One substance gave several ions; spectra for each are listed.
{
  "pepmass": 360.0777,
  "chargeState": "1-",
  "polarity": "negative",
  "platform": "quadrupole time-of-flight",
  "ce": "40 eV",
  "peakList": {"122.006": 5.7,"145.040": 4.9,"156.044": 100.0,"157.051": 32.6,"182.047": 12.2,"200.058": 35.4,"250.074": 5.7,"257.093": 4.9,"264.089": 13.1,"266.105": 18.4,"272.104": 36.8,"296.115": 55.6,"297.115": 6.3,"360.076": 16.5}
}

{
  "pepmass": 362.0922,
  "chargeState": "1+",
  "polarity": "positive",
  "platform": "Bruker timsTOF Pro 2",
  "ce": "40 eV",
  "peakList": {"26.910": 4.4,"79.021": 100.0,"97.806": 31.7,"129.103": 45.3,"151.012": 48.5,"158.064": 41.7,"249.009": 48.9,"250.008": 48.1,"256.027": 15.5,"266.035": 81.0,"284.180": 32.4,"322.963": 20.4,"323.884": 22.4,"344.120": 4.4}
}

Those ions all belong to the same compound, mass 361.0850 from 360.0777 as [M-H]-, 361.0849 from 362.0922 as [M+H]+.
Question: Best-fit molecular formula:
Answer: C15H15N5O4S
Question: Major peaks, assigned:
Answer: from the [M-H]- precursor, 296.115 C15H14N5O2-; 266.105 C14H12N5O-; 264.089 C14H10N5O-; 200.058 C9H6N5O-; 157.051 C8H5N4-
Question: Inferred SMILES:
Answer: O=C(NC1C=CC(CO)C1)c1ccc2c(c1)S(=O)(=O)Nc1ncnn1-2
